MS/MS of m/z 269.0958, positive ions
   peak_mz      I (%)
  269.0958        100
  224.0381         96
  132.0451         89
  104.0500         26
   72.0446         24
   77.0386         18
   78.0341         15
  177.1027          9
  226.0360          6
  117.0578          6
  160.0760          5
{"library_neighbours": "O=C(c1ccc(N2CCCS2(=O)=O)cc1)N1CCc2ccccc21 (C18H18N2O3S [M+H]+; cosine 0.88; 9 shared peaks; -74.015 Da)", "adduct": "[M+H]+", "candidate_formulas": "C12H16N2O3S (+1.3 ppm), C13H9FN6 (+4.7 ppm), C14H14F2O3 (-9.6 ppm); 29 CHNOPSFCl formulas within 10 ppm", "formula": "C12H16N2O3S", "fragments": "224.0381 C10H10NO3S+, 132.0451 C8H6NO+, 104.0500 C7H6N+, 77.0386 C6H5+, 72.0446 C3H6NO+", "smiles": "CN(C)C(=O)c1ccc(N2CCCS2(=O)=O)cc1", "name": "4-(1,1-dioxo-1lambda6,2-thiazolidin-2-yl)-N,N-dimethylbenzamide", "instrument": "Bruker timsTOF Pro 2", "collision_energy": "20/40/60 eV combined", "ccs": "162.1"}
